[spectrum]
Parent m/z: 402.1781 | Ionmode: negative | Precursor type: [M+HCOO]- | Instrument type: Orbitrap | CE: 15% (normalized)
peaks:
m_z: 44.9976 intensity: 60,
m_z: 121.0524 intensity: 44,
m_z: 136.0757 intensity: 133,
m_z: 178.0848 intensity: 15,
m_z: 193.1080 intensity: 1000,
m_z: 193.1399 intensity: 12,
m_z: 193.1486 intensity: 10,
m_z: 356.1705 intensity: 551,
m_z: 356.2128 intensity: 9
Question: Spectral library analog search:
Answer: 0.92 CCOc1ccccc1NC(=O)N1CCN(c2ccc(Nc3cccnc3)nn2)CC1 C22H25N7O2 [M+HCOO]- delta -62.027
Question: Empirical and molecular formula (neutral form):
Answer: C18H23N5O3
Question: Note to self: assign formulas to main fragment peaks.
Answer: 121.0524 C5H5N4-
Question: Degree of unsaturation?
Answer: 10
Question: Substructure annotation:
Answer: methoxy; urea; benzene ring; pyrrolidine; pyrimidine
Question: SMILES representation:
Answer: COc1ccc(NC(=O)Nc2cnc(OC)nc2N2CCCC2)c(C)c1
